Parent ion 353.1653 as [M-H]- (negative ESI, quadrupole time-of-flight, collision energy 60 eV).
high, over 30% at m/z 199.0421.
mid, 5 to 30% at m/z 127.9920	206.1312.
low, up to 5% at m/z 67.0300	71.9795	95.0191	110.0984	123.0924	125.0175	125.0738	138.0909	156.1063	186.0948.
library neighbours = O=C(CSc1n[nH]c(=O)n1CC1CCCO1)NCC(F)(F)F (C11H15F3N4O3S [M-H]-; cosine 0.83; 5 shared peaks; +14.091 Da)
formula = C16H26N4O3S
smiles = O=C(CSc1n[nH]c(=O)n1CC1CCCO1)NC1CCCCCC1
name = N-cycloheptyl-2-({5-oxo-4-[(oxolan-2-yl)methyl]-4,5-dihydro-1H-1,2,4-triazol-3-yl}sulfanyl)acetamide
